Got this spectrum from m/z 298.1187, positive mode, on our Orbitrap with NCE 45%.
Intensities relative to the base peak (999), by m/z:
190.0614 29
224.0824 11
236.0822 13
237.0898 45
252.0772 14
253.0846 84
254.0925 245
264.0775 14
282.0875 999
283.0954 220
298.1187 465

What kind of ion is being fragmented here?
[M+H]+
Formula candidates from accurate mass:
C16H15N3O3 (+0.3 ppm), C8H19N5O5S (+2.5 ppm), C10H16N7O2P (+3.7 ppm), C11H15F4N3O2 (+4.7 ppm); 16 CHNOPSFCl formulas within 5 ppm
Which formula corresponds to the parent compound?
C16H15N3O3
What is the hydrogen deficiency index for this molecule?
11
To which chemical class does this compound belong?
Diazanaphthalenes / Benzodiazines
Structure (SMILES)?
c1c(OC)c(OC)cc2c(Nc3ccc(O)cc3)ncnc12
What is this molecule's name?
JANEX-1
